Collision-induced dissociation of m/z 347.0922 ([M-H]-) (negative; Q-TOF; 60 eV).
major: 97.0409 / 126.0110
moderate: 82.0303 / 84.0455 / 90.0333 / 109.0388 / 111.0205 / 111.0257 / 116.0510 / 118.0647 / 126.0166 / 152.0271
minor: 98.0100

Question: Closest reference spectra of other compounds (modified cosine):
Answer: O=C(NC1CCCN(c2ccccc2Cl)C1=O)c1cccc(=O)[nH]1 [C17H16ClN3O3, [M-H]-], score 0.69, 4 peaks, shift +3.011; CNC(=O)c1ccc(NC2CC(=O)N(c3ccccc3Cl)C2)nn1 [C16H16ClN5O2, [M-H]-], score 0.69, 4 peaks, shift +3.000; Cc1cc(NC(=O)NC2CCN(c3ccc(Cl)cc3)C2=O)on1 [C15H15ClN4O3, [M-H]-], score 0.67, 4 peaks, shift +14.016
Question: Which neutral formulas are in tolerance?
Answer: C16H17ClN4O3 (+1.6 ppm), C25H16S (+6.3 ppm), C16H20Cl2F2N2 (+6.7 ppm), C9H13F5N6O3 (+7.3 ppm), C17H20N2O2S2 (+8.2 ppm); 109 CHNOPSFCl formulas within 10 ppm
Question: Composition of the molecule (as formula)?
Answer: C16H17ClN4O3
Question: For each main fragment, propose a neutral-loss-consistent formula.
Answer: 126.0110 C6H5ClN-, 97.0409 C4H5N2O-, 90.0333 C6H4N-
Question: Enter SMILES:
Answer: Cc1cc(NC(=O)NC2CCCN(c3ccccc3Cl)C2=O)on1
